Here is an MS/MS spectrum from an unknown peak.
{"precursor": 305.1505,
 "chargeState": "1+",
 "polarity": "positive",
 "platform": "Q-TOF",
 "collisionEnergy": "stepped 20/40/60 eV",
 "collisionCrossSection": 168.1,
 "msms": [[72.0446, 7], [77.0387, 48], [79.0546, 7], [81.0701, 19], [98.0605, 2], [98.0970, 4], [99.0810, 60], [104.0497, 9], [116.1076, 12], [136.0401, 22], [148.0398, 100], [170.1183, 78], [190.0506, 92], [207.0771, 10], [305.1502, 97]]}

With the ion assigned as [M+H]+, the free molecule has mass 305.1505 - 1.0073 = 304.1432.
How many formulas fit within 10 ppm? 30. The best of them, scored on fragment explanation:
C9H20N8O2S +0.8 ppm, 79%
C16H20N2O4 +3.0 ppm, 100%
C9H17FN8O3 +8.1 ppm, 79%
C16H20N2O4 is favoured by the fragmentation data (+3.0 ppm; RDBE 8).
Fragment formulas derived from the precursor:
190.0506 C10H8NO3+, loss of C6H13NO
170.1183 C9H16NO2+, loss of C7H5NO2
148.0398 C8H6NO2+, loss of C8H15NO2
99.0810 C6H11O+, loss of C10H10N2O3
77.0387 C6H5+, loss of C10H16N2O4; phenyl
Structural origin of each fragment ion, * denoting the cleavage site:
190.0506 *C(=O)CCn1c(=O)oc2ccccc21
170.1183 *CCC(=O)NC(C)C1CCCO1
148.0398 *Cn1c(=O)oc2ccccc21
99.0810 *C(C)C1CCCO1
These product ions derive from CC(NC(=O)CCn1c(=O)oc2ccccc21)C1CCCO1, molecular formula C16H20N2O4.
